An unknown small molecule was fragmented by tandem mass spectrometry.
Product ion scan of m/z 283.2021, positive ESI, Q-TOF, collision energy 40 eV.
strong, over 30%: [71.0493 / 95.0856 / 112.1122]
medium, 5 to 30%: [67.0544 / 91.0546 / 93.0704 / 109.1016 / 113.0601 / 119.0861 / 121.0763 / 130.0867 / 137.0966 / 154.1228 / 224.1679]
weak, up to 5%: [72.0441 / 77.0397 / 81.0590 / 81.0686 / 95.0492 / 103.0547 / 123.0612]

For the [M+H]+ case the neutral comes to 283.2021 - 1.0073 = 282.1948 Da.
Neutral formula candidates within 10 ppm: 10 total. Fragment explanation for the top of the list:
C15H26N2O3 +1.7 ppm, 95%
C9H27N6O2P +5.4 ppm, 48%
C13H23FN6 -7.1 ppm, 68%
C8H23FN8O2 +7.2 ppm, 56%
No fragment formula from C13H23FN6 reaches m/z 113.0601, yet C15H26N2O3 explains it as C6H9O2+.
Formula C15H26N2O3 matches the most product ion signal (+1.7 ppm, 4 rings plus double bonds).
Here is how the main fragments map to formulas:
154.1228 C9H16NO+, loss of C6H11NO2
113.0601 C6H9O2+, loss of C9H18N2O
112.1122 C7H14N+, loss of C8H13NO3
95.0856 C7H11+, loss of C8H16N2O3
71.0493 C4H7O+, loss of C11H20N2O2
Explained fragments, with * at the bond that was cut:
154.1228 *C(CC(N)=O)C1CCCCC1
113.0601 *C(=O)CC1CCCO1
112.1122 *NC(*)C1CCCCC1
95.0856 *C(*)C1CCCCC1
All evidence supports C15H26N2O3 with the connectivity NC(=O)CC(NC(=O)CC1CCCO1)C1CCCCC1.
